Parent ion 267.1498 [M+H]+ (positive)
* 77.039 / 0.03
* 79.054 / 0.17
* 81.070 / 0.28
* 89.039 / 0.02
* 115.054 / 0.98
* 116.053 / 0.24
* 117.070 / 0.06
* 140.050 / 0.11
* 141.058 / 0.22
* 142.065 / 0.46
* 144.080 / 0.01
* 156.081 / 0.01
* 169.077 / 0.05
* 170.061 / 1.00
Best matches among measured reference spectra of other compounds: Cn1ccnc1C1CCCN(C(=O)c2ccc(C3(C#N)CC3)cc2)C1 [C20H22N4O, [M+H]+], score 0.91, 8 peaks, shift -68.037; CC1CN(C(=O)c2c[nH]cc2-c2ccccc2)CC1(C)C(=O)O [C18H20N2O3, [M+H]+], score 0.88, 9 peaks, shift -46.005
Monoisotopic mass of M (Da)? 266.1419
Elemental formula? C17H18N2O
Assign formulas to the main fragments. 170.061 C11H8NO+; 142.065 C10H8N+; 115.054 C9H7+
Anything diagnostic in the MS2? 77.039 = phenyl
Which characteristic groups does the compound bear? amide; nitrile; benzene ring; pyrrolidine
What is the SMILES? CC12CC(CN1C(=O)c1ccc(C3(C#N)CC3)cc1)C2
Which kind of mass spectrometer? Bruker timsTOF Pro 2
Energy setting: 40 eV
CCS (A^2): 169.7
